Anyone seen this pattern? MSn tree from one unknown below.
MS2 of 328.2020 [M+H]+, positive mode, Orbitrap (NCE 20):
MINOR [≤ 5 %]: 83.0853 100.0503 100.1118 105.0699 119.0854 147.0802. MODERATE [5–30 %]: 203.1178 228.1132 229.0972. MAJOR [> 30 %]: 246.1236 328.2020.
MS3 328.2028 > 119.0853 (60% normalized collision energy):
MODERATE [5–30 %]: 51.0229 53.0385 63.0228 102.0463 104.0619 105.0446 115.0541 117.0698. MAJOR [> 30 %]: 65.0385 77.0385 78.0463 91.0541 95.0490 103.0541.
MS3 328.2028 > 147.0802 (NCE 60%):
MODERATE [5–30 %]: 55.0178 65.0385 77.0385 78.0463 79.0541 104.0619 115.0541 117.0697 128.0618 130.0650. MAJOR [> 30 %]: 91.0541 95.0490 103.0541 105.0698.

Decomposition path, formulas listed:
C19H26N3O2+ -(C10H15N3O2)-> C9H11+
Question: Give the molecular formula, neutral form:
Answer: C19H25N3O2
Question: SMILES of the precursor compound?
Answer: Cc1cccc(CCc2nc(CC(=O)NC3CCCCC3)no2)c1
